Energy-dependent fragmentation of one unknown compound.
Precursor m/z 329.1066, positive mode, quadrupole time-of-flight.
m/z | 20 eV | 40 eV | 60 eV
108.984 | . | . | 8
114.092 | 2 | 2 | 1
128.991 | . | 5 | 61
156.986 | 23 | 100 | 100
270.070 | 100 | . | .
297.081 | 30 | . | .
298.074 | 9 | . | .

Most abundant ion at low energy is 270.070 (C13H14ClFNO2+); at high energy it is 156.986 (C7H3ClFO+).
{"adduct": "[M+H]+", "formula": "C15H18ClFN2O3", "name": "1-(2-chloro-4-fluorobenzoyl)-2-(methoxymethyl)-N-methylpyrrolidine-2-carboxamide", "smiles": "N1(C(=O)c2ccc(F)cc2Cl)CCCC1(COC)C(=O)NC"}
